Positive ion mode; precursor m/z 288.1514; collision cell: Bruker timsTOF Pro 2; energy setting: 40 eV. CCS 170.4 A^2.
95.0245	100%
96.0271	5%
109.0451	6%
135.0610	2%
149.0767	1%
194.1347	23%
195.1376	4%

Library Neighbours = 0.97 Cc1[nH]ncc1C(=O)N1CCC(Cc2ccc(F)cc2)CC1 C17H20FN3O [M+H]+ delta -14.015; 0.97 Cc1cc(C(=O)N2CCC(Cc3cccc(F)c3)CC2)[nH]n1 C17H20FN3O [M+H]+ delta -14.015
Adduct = [M+H]+
Formula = C16H18FN3O
Precursor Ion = C16H19FN3O+
Fragments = 194.1347 C12H17FN+, 109.0451 C7H6F+, 95.0245 C4H3N2O+
Name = 4-[(4-fluorophenyl)methyl]-1-(1H-pyrazole-3-carbonyl)piperidine
Smiles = O=C(c1cc[nH]n1)N1CCC(Cc2ccc(F)cc2)CC1
